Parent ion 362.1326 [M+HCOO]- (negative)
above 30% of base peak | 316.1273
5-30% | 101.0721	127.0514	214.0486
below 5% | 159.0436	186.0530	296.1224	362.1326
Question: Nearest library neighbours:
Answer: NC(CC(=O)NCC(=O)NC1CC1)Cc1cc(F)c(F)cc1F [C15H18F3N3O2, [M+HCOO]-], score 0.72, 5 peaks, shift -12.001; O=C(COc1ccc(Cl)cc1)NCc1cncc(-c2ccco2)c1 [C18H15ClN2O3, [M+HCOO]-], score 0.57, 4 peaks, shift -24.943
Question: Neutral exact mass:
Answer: 317.1351
Question: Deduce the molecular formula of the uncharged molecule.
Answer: C14H18F3N3O2
Question: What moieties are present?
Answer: amide; urea; benzene ring; trifluoromethyl
Question: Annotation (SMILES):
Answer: CC(=O)NCCNC(=O)NCc1ccc(C(F)(F)F)cc1C
Question: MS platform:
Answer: Bruker timsTOF Pro 2
Question: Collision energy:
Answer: 20/40/60 eV combined
Question: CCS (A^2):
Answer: 184.0
